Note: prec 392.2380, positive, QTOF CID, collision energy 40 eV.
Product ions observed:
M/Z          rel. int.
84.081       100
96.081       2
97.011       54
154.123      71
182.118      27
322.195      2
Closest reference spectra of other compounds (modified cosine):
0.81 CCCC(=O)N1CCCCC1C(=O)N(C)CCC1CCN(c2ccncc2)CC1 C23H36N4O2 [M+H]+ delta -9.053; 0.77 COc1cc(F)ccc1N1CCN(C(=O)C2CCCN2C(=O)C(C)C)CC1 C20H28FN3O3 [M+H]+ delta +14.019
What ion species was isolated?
[M+H]+
Which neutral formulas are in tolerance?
C21H33N3O2S (+3.5 ppm), C13H32ClF2N7O2 (+8.5 ppm), C21H30FN3O3 (+9.2 ppm); 43 CHNOPSFCl formulas within 10 ppm
Identify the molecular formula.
C21H33N3O2S
Label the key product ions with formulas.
182.118 C10H16NO2+, 154.123 C9H16NO+, 97.011 C5H5S+, 84.081 C5H10N+
The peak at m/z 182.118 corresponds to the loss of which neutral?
C11H18N2S
What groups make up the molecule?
amide; tertiary amine; piperidine; thiophene
Any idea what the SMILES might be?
CC(C)C(=O)N1CCCCC1C(=O)NCC1CCCN(Cc2cccs2)C1
